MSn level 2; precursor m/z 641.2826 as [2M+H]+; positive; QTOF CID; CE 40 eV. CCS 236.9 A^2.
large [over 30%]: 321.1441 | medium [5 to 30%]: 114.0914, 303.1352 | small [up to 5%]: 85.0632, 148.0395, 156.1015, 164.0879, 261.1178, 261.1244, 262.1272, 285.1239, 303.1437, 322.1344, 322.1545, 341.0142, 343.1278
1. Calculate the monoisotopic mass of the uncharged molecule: 320.1372
2. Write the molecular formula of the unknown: C16H20N2O5
3. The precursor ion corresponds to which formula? C32H41N4O10+
4. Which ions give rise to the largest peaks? 321.1441 C16H21N2O5+, 303.1352 C16H19N2O4+, 261.1244 C14H17N2O3+, 114.0914 C6H12NO+
5. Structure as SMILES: O=C(c1cccc(C(N)=O)c1)N(CCC(=O)O)CC1CCCO1
6. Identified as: 3-[1-(3-carbamoylphenyl)-N-[(oxolan-2-yl)methyl]formamido]propanoic acid
